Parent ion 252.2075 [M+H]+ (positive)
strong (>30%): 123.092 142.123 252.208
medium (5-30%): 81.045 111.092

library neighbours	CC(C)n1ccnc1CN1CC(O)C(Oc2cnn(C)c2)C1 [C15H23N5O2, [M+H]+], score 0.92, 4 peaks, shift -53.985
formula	C14H25N3O
rdbe	4
name	1-(1-{[1-(propan-2-yl)-1H-imidazol-2-yl]methyl}piperidin-3-yl)ethan-1-ol
smiles	C(C)(C)n1ccnc1CN1CCCC(C(C)O)C1
instrument	Bruker timsTOF Pro 2
collision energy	20 eV
ccs	158.8
